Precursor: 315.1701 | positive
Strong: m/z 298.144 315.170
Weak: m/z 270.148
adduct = [M+H]+
neutral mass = 314.1630
formula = C18H22N2O3
precursor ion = C18H23N2O3+
rdbe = 9
class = Phenylpropanoids and polyketides > Coumarins and derivatives
smiles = Cc1ccc2c(CN3CCC(C(N)=O)CC3)cc(=O)oc2c1C
instrument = Orbitrap ID-X
collision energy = NCE 20
